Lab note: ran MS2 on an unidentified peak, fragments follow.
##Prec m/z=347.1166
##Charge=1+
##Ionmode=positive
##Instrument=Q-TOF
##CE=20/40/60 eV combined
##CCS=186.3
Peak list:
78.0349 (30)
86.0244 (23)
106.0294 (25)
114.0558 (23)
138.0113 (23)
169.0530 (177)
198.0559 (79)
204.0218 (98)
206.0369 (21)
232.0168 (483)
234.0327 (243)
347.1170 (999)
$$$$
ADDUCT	[M+H]+
FORMULA	C18H19ClN2O3
SMILES	CCOC1CCN(C(=O)c2ccc(Oc3ccccc3Cl)nc2)C1
